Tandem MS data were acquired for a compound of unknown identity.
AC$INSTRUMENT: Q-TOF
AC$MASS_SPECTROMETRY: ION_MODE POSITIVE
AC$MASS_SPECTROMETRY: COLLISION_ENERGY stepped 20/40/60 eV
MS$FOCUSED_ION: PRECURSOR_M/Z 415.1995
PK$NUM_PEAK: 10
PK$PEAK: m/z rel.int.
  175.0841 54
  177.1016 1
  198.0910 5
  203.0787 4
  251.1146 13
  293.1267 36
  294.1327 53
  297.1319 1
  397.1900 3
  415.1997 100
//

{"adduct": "[M+Na]+", "formula": "C24H28N2O3", "smiles": "CCc1ccccc1OC(C(=O)N1CCCC2(CNC(=O)C2)C1)c1ccccc1", "name": "7-[2-(2-ethylphenoxy)-2-phenylacetyl]-2,7-diazaspiro[4.5]decan-3-one"}
